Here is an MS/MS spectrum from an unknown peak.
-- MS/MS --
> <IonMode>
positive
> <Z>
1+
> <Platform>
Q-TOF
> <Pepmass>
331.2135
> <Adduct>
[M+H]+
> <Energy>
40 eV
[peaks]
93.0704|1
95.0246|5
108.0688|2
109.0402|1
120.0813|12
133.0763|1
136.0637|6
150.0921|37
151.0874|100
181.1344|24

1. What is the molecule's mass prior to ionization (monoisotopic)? 330.2056
2. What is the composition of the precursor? C18H27N4O2+
3. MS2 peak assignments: 181.1344 C10H17N2O+, 151.0874 C8H11N2O+, 150.0921 C9H12NO+
4. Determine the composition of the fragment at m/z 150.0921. C9H12NO+
5. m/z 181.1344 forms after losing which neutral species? C8H10N2O
6. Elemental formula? C18H26N4O2
7. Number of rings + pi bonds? 8
8. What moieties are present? amide; methoxy; pyridine; pyrazole
9. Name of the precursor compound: 3-tert-butyl-N-[(4-methoxy-3,5-dimethylpyridin-2-yl)methyl]-N-methyl-1H-pyrazole-4-carboxamide
10. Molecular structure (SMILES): COc1c(C)cnc(CN(C)C(=O)c2c[nH]nc2C(C)(C)C)c1C
